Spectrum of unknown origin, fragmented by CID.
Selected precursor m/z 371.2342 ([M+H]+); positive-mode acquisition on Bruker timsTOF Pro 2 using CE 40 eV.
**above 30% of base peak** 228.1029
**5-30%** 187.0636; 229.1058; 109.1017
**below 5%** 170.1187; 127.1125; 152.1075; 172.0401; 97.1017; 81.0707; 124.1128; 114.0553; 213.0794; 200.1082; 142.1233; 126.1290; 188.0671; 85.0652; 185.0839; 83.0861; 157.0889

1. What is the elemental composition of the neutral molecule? C22H30N2O3
2. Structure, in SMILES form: CCCC1(CO)CCN(C(=O)c2c(C)n(C3CC3)c3ccc(OC)cc23)C1
